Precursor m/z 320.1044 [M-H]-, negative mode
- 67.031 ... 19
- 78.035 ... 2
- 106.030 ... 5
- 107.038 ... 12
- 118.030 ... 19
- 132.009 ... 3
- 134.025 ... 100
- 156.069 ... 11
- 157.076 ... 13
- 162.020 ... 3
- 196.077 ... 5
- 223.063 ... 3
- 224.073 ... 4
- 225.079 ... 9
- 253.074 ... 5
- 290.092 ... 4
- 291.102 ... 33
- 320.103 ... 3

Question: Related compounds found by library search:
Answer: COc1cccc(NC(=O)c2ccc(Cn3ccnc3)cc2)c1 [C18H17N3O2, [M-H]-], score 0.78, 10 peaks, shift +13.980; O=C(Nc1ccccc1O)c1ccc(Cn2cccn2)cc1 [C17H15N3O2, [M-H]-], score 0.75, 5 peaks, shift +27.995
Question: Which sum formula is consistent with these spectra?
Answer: C18H15N3O3
Question: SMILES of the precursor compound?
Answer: O=C(Nc1ccc2c(c1)OCO2)c1ccc(Cn2ccnc2)cc1
Question: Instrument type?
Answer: Bruker timsTOF Pro 2
Question: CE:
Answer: 40 eV
Question: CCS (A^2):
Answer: 184.0
